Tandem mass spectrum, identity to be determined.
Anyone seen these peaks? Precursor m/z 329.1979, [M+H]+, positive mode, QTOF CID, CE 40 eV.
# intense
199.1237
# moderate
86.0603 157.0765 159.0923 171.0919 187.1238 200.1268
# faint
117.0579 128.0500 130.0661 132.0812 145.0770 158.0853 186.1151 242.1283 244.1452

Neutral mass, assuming [M+H]+: 329.1979 - 1.0073 = 328.1906 Da.
There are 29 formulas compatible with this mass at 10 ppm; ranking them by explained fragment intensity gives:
C18H24N4O2 +2.1 ppm, 99%
C9H26FN8O2P +1.8 ppm, 95%
C11H21FN10O +6.8 ppm, 86%
C10H28N6O4S +4.1 ppm, 62%
Formula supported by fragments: C18H24N4O2, +2.1 ppm, RDBE 9.
Here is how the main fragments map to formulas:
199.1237 C13H15N2+, loss of C5H10N2O2
187.1238 C12H15N2+, loss of C6H10N2O2
159.0923 C10H11N2+, loss of C8H14N2O2
157.0765 C10H9N2+, loss of C8H16N2O2
86.0603 C4H8NO+, loss of C14H17N3O
Compound: N-{[1-phenyl-3-(propan-2-yl)-1H-pyrazol-4-yl]methyl}morpholine-3-carboxamide. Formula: C18H24N4O2. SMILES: CC(C)c1nn(-c2ccccc2)cc1CNC(=O)C1COCCN1.
